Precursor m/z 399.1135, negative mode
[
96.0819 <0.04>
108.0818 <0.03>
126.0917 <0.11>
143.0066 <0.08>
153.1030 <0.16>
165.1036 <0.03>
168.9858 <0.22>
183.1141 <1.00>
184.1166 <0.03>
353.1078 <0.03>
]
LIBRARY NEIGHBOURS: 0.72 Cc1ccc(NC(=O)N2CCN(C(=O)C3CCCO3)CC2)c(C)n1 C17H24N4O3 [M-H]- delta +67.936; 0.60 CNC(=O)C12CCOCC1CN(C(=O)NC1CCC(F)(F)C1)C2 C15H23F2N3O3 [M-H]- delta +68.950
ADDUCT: [M+HCOO]-
FORMULA: C17H20ClFN2O3
PRECURSOR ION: C18H21ClFN2O5-
FRAGMENTS: 183.1141 C9H15N2O2-; 168.9858 C8H3ClFO-; 153.1030 C8H13N2O-; 143.0066 C7H5ClF-; 126.0917 C7H12NO-
SMILES: CNC(=O)C12CCOCC1CN(C(=O)Cc1ccc(F)cc1Cl)C2
INSTRUMENT: Bruker timsTOF Pro 2
COLLISION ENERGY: 40 eV
CCS: 188.8
